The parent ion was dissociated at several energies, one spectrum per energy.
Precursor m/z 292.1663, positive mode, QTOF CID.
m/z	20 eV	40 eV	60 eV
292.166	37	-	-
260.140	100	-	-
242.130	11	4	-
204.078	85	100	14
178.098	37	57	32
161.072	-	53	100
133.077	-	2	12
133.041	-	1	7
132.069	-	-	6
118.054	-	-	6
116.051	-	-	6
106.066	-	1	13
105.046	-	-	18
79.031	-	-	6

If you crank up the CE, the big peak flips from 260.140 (C14H18N3O2+) to 161.072 (C9H9N2O+).
ADDUCT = [M+H]+
FRAGMENTS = 260.140 C14H18N3O2+; 242.130 C14H16N3O+; 204.078 C10H10N3O2+; 178.098 C9H12N3O+; 161.072 C9H9N2O+; 133.077 C8H9N2+; 105.046 C6H5N2+
FORMULA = C15H21N3O3
SMILES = COC(C)(C)CC(=O)Nc1ccc(N2CCCC2=O)cn1
